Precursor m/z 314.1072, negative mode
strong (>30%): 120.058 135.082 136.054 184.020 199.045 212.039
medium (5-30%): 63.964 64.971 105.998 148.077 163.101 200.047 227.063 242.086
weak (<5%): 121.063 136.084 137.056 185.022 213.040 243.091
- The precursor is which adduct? [M-H]-
- Which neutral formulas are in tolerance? C14H21NO5S (+1.4 ppm), C16H23Cl2NO (-3.8 ppm), C10H21NO10 (-6.6 ppm); 43 CHNOPSFCl formulas within 10 ppm
- Proposed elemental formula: C14H21NO5S
- Major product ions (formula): 242.086 C11H16NO3S-; 227.063 C10H13NO3S-; 212.039 C9H10NO3S-; 199.045 C9H11O3S-; 135.082 C9H11O-; 120.058 C8H8O-; 105.998 C2H4NO2S-; 63.964 O2S-
- Can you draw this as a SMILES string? c1c(S(=O)(=O)N(CC)C(C)C(=O)O)cc(C)c(OC)c1C
- Instrument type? Bruker timsTOF Pro 2
- Collision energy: 40 eV
- CCS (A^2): 172.9
